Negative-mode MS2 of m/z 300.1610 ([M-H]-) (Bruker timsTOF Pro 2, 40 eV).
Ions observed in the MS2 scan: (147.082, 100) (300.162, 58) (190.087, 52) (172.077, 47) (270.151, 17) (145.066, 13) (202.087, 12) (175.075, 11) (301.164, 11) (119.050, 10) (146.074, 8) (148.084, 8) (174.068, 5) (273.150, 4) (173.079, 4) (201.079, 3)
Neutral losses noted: CH2O (formaldehyde) to 270.151
From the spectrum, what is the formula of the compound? C18H23NO3
Compound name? 1-hydroxy-N-{6-oxaspiro[2.5]octan-1-yl}-5,6,7,8-tetrahydronaphthalene-2-carboxamide
Proposed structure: O=C(NC1CC12CCOCC2)c1ccc2c(c1O)CCCC2
